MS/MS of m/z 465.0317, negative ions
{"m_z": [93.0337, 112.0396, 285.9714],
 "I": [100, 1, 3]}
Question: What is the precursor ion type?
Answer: [M-H]-
Question: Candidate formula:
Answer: C19H19IN2O4
Question: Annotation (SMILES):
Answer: Cc1cc(I)ccc1NC(=O)C1CC(O)CN1C(=O)Oc1ccccc1
Question: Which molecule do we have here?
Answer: phenyl 4-hydroxy-2-[(4-iodo-2-methylphenyl)carbamoyl]pyrrolidine-1-carboxylate
Question: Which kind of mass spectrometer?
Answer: Orbitrap ID-X
Question: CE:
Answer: NCE 20
